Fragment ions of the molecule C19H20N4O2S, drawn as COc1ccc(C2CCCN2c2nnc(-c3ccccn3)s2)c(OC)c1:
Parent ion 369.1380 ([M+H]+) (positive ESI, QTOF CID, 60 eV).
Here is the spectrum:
mz = { 231.0712, 162.0132, 161.0611, 145.0659, 133.0659, 121.0662, 104.0379, 78.0350 };
intensity = { 34, 69, 86, 36, 32, 54, 100, 64 };
label = ["C11H11N4S+", "C7H4N3S+", "C10H9O2+", "C10H9O+", "C9H9O+", "C8H9O+", "", "C5H4N+"]
CCS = 186.0
